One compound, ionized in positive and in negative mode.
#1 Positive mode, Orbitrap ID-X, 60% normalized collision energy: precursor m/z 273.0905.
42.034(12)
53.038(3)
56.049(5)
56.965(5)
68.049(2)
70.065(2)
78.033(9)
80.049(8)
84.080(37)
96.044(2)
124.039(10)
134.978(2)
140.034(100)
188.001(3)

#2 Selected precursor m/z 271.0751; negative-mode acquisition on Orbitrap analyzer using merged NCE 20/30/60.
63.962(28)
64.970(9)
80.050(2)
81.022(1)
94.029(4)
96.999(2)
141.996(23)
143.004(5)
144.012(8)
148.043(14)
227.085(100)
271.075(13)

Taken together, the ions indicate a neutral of 272.0832 from 273.0905 as [M+H]+; 272.0824 from 271.0751 as [M-H]-.
Question: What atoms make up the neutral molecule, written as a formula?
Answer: C11H16N2O4S
Question: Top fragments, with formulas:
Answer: from the [M-H]- precursor, 227.085 C10H15N2O2S-; 148.043 C5H10NO2S-; 141.996 C5H4NO2S-; 64.970 HO2S-; 63.962 O2S-
Question: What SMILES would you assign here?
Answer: Cn1cc(S(=O)(=O)N2CCCCC2)cc1C(=O)O
Question: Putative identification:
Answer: 1-methyl-4-(piperidine-1-sulfonyl)-1H-pyrrole-2-carboxylic acid
